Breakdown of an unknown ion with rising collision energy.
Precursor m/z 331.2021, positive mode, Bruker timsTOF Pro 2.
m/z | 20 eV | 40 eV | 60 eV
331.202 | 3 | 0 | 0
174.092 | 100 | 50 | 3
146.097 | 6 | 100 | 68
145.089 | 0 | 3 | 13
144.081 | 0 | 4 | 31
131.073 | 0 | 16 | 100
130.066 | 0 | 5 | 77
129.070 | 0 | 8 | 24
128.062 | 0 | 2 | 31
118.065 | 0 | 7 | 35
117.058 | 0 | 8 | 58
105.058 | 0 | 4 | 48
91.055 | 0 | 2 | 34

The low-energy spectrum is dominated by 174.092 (C11H12NO+), the high-energy spectrum by 131.073 (C9H9N+).
ADDUCT	[M+H]+
FRAGMENTS	174.092 C11H12NO+; 146.097 C10H12N+; 145.089 C10H11N+; 144.081 C10H10N+; 131.073 C9H9N+; 130.066 C9H8N+; 129.070 C10H9+; 128.062 C10H8+
FORMULA	C19H26N2O3
SMILES	O1CCC2(CC1)C(O)CC2NC(=O)c1cc(C2CC2)[nH]c1C1CC1
